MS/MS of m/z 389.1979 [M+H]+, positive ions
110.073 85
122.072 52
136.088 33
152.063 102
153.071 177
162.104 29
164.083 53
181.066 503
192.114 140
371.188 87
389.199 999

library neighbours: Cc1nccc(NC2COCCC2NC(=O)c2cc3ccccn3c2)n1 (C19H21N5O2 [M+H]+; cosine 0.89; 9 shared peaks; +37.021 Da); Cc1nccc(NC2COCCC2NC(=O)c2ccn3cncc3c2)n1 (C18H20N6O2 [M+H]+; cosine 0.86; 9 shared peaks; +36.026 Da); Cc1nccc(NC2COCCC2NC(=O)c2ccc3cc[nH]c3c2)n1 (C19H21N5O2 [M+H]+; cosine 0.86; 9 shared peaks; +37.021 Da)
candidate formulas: C20H33FO2S2 (+0.1 ppm), C23H24N4O2 (+1.8 ppm), C19H30ClFN2O3 (-5.9 ppm); 88 CHNOPSFCl formulas within 10 ppm
formula: C23H24N4O2
rdbe: 14
smiles: Cc1nccc(NC2COCCC2NC(=O)c2ccc(-c3ccccc3)cc2)n1
instrument: Bruker timsTOF Pro 2
collision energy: 20/40/60 eV combined
ccs: 208.3
